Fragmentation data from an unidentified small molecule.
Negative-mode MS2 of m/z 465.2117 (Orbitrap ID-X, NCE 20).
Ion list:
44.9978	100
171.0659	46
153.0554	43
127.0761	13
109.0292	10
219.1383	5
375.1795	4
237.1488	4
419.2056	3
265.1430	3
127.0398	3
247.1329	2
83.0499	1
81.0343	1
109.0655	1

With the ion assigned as [M+HCOO]-, the free molecule has mass 465.2117 - 44.9982 = 420.2135.
Exam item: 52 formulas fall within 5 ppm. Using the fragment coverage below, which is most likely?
C24H33FO3S +0.1 ppm, 100%
C16H29FN6O6 +0.6 ppm, 100%
C17H33N4O6P -0.7 ppm, 100%
C23H32O7 -3.1 ppm, 100%
Candidate C23H32O7 preferred (-3.1 ppm, RDBE 8); candidates such as C24H33FO3S achieve the same coverage only with more heteroatom kinds.
Major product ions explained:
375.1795 C21H27O6-, loss of C3H6O3
219.1383 C14H19O2-, loss of C10H14O7
171.0659 C8H11O4-, loss of C16H22O5
153.0554 C8H9O3-, loss of C16H24O6
127.0761 C7H11O2-, loss of C17H22O7
109.0292 C6H5O2-, loss of C18H28O7
44.9978 CHO2-, loss of C23H32O7
The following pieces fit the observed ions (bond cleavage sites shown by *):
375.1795 *C(O)C=CC=CC(=O)OC1C=C2COC(=O)C2(O)C2(C)CCCC(C)(C)C12
171.0659 *OC(=O)C=CC=CC(O)C(C)O
153.0554 *C(=O)C=CC=CC(O)C(C)O
127.0761 *C=CC=CC(O)C(C)O
The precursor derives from threo-6'-Hydroxyustusolate C (C23H32O7), SMILES CC(O)C(O)C=CC=CC(=O)OC1C=C2COC(=O)C2(O)C2(C)CCCC(C)(C)C12.
Metabolite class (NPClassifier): Terpenoids; Sesquiterpenoids; Drimane sesquiterpenoids
What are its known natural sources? Aspergillus ustus, Aspergillus insuetus, Aspergillus flavus
